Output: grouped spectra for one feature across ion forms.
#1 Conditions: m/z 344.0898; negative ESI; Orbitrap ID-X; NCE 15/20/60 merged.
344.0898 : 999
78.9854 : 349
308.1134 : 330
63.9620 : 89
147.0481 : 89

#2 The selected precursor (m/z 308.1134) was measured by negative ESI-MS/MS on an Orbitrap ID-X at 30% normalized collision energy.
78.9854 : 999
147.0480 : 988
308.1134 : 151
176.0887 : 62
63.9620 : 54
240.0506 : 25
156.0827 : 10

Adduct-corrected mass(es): 309.1204 from 344.0898 as [M+Cl]-; 309.1207 from 308.1134 as [M-H]-.
formula: C13H21F2NO3S
fragments: from the [M+Cl]- precursor, 308.1134 C13H20F2NO3S-, 147.0481 C6H11O2S-, 78.9854 CH3O2S-, 63.9620 O2S-
smiles: O=C(CS(=O)(=O)C1CCCC1)NC1CCC(F)(F)CC1
